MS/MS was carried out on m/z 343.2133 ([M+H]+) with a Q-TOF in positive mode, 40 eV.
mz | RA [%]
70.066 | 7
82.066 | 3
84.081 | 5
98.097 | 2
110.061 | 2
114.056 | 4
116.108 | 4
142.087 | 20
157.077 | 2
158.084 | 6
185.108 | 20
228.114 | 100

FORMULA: C19H26N4O2
SMILES: COC1CCN(C(=O)N2CCC(c3nc4ccccc4[nH]3)CC2)CC1
